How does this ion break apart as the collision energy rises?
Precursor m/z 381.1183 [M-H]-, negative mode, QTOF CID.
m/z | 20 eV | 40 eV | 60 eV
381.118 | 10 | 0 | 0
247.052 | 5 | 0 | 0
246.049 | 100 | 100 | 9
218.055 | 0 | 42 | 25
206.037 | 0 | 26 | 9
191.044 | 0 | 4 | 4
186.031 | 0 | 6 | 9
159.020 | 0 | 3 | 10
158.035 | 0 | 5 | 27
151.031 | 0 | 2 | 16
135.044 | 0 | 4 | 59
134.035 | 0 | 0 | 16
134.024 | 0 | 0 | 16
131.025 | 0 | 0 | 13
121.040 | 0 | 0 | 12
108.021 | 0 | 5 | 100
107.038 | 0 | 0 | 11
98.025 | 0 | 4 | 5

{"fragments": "246.049 C9H7F3N3O2-; 218.055 C8H7F3N3O-; 206.037 C9H5FN3O2-; 159.020 C8H3N2O2-; 158.035 C8H4N3O-; 134.035 C6H4N3O-; 134.024 C7H4NO2-; 131.025 C7H3N2O-", "formula": "C17H17F3N4O3", "smiles": "COc1ccccc1N1CC(C(=O)Nc2cnn(CC(F)(F)F)c2)CC1=O"}
